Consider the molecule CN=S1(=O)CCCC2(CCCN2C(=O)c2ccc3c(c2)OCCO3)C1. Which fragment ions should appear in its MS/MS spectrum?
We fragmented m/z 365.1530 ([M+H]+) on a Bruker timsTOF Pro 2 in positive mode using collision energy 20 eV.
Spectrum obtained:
mz_array = [163.0394,217.1107,244.0976,245.1053,286.1445,334.1113,335.1193,365.1539]
intensity_array = [8,7,12,15,58,2,4,100]
Ion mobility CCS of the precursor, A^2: 184.5
